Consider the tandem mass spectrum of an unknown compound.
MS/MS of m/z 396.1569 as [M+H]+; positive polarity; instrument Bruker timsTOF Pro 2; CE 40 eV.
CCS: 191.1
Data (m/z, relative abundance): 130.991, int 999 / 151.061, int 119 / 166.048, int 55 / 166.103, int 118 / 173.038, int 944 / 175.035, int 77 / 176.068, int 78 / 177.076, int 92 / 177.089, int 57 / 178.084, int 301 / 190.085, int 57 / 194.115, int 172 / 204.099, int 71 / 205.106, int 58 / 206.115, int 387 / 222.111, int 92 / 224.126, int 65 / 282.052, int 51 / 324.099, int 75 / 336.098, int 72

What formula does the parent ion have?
C16H25F3N3O3S+
Interpreted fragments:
206.115 C10H15F3N+, 178.084 C8H11F3N+, 130.991 C3H3N2O2S+
Best-fit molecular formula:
C16H24F3N3O3S
Index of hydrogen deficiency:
5
SMILES:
C(F)(F)(F)C1CCN(S(=O)(=O)c2cnn(C(C)C)c2)CC12CCOCC2
